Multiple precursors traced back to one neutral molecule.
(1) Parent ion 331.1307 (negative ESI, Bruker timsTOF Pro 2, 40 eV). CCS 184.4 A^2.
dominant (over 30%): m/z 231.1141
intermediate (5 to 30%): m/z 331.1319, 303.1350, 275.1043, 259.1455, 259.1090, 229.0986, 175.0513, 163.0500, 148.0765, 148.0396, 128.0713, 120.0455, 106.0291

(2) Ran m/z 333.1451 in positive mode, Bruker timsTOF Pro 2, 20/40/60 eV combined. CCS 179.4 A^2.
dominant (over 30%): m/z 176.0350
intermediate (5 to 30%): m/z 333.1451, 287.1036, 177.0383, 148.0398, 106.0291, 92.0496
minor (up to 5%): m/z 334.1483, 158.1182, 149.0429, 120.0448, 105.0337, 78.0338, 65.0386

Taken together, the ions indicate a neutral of 332.1380 from 331.1307 as [M-H]-, 332.1378 from 333.1451 as [M+H]+.
1. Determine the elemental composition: C17H20N2O5
2. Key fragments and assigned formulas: from the [M-H]- precursor, 303.1350 C16H19N2O4-, 275.1043 C14H15N2O4-, 259.1455 C15H19N2O2-, 231.1141 C13H15N2O2-, 175.0513 C9H7N2O2-
3. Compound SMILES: CCOC(=O)C1CCCN(C(=O)c2ccc3c(c2)OCC(=O)N3)C1
4. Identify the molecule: ethyl 1-(3-oxo-3,4-dihydro-2H-1,4-benzoxazine-7-carbonyl)piperidine-3-carboxylate
